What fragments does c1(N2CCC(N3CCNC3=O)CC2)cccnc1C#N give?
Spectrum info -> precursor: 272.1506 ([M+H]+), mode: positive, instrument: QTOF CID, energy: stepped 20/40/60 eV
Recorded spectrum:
S [>30%]: 272.1511 [C14H18N5O+]	186.1033 [C11H12N3+]
M [5-30%]: 170.0747	169.0763 [C11H9N2+]	168.0686 [C11H8N2+]	158.0738	132.0566 [C7H6N3+]	130.0403 [C7H4N3+]	125.0711 [C6H9N2O+]	107.0606 [C6H7N2+]	105.0448 [C6H5N2+]	103.0291 [C6H3N2+]	87.0552 [C3H7N2O+]	78.0340 [C5H4N+]
